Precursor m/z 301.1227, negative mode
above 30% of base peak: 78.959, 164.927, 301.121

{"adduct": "[M]-", "neutral_mass": "301.1227", "formula": "C16H16FN3O2", "instrument": "Orbitrap ID-X", "collision_energy": "20% (normalized)"}
